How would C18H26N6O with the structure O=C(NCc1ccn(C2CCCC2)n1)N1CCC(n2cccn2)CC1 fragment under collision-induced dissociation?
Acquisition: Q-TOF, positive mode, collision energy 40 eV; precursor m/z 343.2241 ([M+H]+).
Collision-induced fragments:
Strong (above 30% of base peak): 81.045 [C4H5N2+] 84.081 [C5H10N+] 149.108 [C9H13N2+]
Medium (5-30%): 69.045 [C3H5N2+] 124.051 [C5H6N3O+] 152.118 [C8H14N3+] 178.097 [C9H12N3O+]
Weak (below 5%): 67.054 [C5H7+] 83.061 [C4H7N2+] 110.060 [C6H8NO+] 192.113 [C10H14N3O+]
